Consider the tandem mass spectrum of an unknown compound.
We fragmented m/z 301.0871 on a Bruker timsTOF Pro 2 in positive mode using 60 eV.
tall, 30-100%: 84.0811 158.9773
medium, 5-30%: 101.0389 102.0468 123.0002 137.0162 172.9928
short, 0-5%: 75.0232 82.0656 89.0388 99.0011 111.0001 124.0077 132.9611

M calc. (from [M+H]+): 301.0871 - 1.0073 = 300.0798 Da
Candidates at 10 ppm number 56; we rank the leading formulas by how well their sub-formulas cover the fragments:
C14H18Cl2N2O +0.7 ppm, 99%
C13H18ClN2O2P +1.3 ppm, 99%
C7H11F3N6O4 +1.5 ppm, 97%
C11H17N4O2PS -3.9 ppm, 94%
The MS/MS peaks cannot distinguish C14H18Cl2N2O from C13H18ClN2O2P. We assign C14H18Cl2N2O (+0.7 ppm error, RDBE 6).
Main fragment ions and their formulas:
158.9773 C7H5Cl2+, loss of C7H14N2O
137.0162 C8H6Cl+, loss of C6H13ClN2O
102.0468 C8H6+, loss of C6H13Cl2N2O
101.0389 C8H5+, loss of C6H14Cl2N2O
84.0811 C5H10N+, loss of C9H9Cl2NO
Annotated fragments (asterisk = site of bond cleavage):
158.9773 *Cc1ccc(Cl)cc1Cl
Structure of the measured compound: 1-[2-(aminomethyl)pyrrolidin-1-yl]-3-(2,4-dichlorophenyl)propan-1-one, C14H18Cl2N2O, NCC1CCCN1C(=O)CCc1ccc(Cl)cc1Cl.
